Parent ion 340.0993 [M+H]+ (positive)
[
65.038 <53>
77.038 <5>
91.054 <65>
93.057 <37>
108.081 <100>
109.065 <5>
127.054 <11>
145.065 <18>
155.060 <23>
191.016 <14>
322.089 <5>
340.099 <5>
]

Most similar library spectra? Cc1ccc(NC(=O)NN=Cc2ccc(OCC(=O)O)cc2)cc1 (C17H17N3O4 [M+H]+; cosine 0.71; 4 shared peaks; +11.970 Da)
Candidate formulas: C13H18N5O2PS (+0.4 ppm), C19H17NO3S (-2.6 ppm), C17H16F3NOS (+4.6 ppm); 40 CHNOPSFCl formulas within 5 ppm
Which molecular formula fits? C19H17NO3S
Product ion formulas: 322.089 C19H16NO2S+, 191.016 C10H7O2S+, 127.054 C10H7+, 108.081 C7H10N+, 93.057 C6H7N+, 91.054 C7H7+, 77.038 C6H5+
Rings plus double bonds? 12
Give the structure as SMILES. O=C(CS(=O)(=O)c1ccc2ccccc2c1)Nc1cccc(C)c1
Instrument: Orbitrap ID-X, MSn scans merged into one pseudo-MS2
Which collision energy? merged NCE 20/30/40/60
